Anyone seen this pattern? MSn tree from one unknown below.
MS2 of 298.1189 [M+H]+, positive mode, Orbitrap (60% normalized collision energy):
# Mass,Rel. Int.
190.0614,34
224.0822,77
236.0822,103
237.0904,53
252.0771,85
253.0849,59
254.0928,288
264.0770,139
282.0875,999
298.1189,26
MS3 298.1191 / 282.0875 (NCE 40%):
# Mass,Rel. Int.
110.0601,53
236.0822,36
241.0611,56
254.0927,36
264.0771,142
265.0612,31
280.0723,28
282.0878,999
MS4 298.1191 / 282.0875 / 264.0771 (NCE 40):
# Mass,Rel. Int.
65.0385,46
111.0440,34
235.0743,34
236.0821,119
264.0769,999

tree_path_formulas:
C16H16N3O3+, minus CH4 gives C15H12N3O3+, minus H2O gives C15H10N3O2+
Formula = C16H15N3O3
Class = Benzodiazines
Smiles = COc1cc2ncnc(Nc3cccc(O)c3)c2cc1OC
Name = whi-p180
